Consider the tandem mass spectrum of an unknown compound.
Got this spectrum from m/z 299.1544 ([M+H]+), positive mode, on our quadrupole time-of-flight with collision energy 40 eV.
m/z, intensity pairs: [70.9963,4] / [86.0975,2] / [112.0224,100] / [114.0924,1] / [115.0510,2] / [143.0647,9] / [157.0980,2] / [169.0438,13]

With [M+H]+ as the ion type, we get M = 299.1544 - 1.0073 = 298.1471.
Only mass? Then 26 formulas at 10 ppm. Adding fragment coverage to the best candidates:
C13H22N4O2S +2.6 ppm, 97%
C11H24FN2O4P +4.5 ppm, 22%
C8H23ClN8S +5.5 ppm, 19%
C10H20F2N4O4 +6.2 ppm, 15%
C8H20F2N8S -9.5 ppm, 83%
Second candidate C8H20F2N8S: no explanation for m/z 115.0510. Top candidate C13H22N4O2S: C4H7N2O2+.
Highest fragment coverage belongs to C13H22N4O2S, which deviates by +2.6 ppm and has RDBE 5.
Key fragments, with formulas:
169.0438 C7H9N2OS+, loss of C6H14N2O
143.0647 C6H11N2S+, loss of C7H12N2O2
112.0224 C5H6NS+, loss of C8H17N3O2
Parts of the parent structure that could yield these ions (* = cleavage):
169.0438 *C(=O)N(C)Cc1csc(C)n1
143.0647 *N(C)Cc1csc(C)n1
112.0224 *Cc1csc(C)n1
The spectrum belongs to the C13H22N4O2S compound N(CCC)C(=O)C(C)NC(=O)N(C)Cc1csc(C)n1.
